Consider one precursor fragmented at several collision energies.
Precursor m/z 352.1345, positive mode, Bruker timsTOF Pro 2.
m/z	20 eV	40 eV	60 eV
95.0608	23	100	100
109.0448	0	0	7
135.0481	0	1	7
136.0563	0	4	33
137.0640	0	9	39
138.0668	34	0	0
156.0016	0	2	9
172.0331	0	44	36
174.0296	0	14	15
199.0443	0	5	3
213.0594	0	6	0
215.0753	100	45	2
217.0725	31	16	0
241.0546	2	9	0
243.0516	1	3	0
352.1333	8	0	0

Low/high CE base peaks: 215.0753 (C10H13ClFN2+) / 95.0608 (C5H7N2+).
Ion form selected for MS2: [M+H]+
Formula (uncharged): C16H19ClFN5O
SMILES: Cc1cc(CNC(=O)N2CCN(c3ccc(F)cc3Cl)CC2)n[nH]1
